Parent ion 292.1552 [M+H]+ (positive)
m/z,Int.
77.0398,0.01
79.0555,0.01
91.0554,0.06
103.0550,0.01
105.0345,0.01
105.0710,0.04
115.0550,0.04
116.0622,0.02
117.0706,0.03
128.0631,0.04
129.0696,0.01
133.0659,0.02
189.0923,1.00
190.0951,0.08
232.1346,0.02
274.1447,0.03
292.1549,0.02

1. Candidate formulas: C16H21NO4 (+3.0 ppm), C10H22N5O3P (+6.5 ppm), C13H25NO4S (-8.6 ppm), C7H20F3N7S (+9.0 ppm); 18 CHNOPSFCl formulas within 10 ppm
2. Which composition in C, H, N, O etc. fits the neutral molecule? C16H21NO4
3. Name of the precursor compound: 3-{[4-(oxan-4-yl)phenyl]formamido}butanoic acid
4. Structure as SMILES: CC(CC(=O)O)NC(=O)c1ccc(C2CCOCC2)cc1
5. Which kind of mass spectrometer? Bruker timsTOF Pro 2
6. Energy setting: 20/40/60 eV combined
7. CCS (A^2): 175.5
